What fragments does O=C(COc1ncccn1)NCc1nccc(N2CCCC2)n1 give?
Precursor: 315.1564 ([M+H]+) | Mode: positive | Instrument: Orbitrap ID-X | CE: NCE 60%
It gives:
large, over 30% at m/z 44.0493 [C2H6N+]; 70.0647 [C4H8N+].
medium, 5 to 30% at m/z 91.0538; 96.0439.
